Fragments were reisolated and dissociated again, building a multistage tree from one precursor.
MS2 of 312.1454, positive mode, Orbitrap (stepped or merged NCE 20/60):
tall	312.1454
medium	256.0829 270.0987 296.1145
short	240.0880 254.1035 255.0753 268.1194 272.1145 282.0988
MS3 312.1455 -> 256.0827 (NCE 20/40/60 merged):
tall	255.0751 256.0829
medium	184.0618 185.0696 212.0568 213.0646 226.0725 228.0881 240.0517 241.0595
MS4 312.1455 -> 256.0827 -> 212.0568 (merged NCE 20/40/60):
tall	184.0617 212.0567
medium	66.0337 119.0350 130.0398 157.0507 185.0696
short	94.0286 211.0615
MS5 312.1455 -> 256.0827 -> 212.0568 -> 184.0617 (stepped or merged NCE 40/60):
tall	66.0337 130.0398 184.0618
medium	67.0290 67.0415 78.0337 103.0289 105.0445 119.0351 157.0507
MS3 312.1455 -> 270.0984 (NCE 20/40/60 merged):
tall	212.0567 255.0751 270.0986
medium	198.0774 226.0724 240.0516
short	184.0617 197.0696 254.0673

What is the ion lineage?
C16H18N5O2+ -(C4H8)-> C12H10N5O2+
C16H18N5O2+ -(C3H6)-> C13H12N5O2+
adduct: [M+H]+
formula: C16H17N5O2
smiles: COc1cc(Nc2ncnc3c2ncn3C2CC2)cc(OC)c1
